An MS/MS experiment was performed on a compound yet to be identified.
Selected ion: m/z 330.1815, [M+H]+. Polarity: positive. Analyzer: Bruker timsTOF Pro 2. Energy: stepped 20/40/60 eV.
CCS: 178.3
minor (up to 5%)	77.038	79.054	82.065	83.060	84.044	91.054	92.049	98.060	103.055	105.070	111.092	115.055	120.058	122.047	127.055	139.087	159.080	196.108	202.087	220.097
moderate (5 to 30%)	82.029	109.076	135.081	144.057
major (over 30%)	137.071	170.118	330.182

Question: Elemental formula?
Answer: C18H23N3O3
Question: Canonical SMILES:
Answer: c1(CC)nn(C)cc1C(=O)N1CC(O)CC1c1cccc(OC)c1
